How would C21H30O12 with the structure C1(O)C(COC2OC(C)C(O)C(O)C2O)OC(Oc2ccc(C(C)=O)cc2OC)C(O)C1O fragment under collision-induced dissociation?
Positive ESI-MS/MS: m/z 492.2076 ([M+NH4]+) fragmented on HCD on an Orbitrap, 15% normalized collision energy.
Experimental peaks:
minor, 0-5%:
147.065 [C6H11O4+] / 85.028 [C4H5O2+]
intermediate, 5-30%:
129.054 [C6H9O3+]
dominant, 30-100%:
167.070 [C9H11O3+]
